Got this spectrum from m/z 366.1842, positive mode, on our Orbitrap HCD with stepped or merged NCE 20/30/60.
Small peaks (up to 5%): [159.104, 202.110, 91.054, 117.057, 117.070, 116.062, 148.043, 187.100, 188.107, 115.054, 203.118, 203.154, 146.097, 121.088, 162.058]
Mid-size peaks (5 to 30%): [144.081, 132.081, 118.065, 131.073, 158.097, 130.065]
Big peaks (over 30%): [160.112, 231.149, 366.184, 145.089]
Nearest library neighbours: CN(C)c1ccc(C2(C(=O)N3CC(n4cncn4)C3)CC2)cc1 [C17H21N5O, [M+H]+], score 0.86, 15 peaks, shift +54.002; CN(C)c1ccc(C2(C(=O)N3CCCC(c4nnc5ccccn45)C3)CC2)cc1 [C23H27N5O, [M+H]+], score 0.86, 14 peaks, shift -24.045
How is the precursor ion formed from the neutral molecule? [M+H]+
Monoisotopic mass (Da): 365.1773
Formulas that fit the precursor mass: C16H29FNO5P (+0.5 ppm), C18H27N3O3S (-1.1 ppm), C11H27N9OS2 (-2.9 ppm); 25 CHNOPSFCl formulas within 5 ppm
Formula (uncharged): C18H27N3O3S
Best-matching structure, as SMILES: CN(C)c1ccc(C2(C(=O)NCCN3CCS(=O)(=O)CC3)CC2)cc1
